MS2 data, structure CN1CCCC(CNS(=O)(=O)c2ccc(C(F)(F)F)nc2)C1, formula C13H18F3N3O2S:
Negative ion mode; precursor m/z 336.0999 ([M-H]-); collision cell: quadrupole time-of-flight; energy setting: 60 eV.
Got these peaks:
{"mz": [63.9622,64.9703,68.9962,76.0210,141.0257,142.0090,142.0124,146.0223,161.0331,162.0164,164.9887], "RelativeIntensity": [3.6,2.5,8.2,2.4,2.1,2.2,3.3,100.0,3.9,6.5,3.7], "ion": ["O2S-","HO2S-","CF3-","","","","","C6H3F3N-","","","C7H3NO2S-"]}
CCS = 175.2
